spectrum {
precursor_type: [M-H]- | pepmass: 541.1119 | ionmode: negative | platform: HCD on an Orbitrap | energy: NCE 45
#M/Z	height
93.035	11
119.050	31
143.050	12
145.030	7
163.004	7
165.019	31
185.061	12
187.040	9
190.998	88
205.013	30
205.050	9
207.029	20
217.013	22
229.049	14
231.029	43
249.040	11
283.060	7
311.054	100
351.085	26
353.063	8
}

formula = C30H22O10
smiles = O=C1CC(c2ccc(O)cc2)Oc2cc(O)c(-c3c(O)cc(O)c4c3OC(c3ccc(O)cc3)CC4=O)c(O)c21
name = Rhusflavone
reported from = Toxicodendron succedaneum, Toxicodendron sylvestre
